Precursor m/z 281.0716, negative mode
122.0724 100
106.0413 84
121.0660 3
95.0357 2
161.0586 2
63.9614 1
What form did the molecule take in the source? [M-H]-. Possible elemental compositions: C11H14N4O3S (+0.8 ppm), C6H14F4N4O2S (+5.4 ppm), C12H15N2O4P (+6.9 ppm), C10H17Cl2FN4 (-9.1 ppm), C8H16Cl2N6O (+9.3 ppm); 37 CHNOPSFCl formulas within 10 ppm. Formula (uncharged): C11H14N4O3S. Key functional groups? sulfonamide; pyrimidine. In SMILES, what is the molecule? Cc1cc(C)nc(NS(=O)(=O)c2c(C)noc2C)n1. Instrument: Bruker timsTOF Pro 2. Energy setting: 40 eV. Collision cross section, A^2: 159.7.
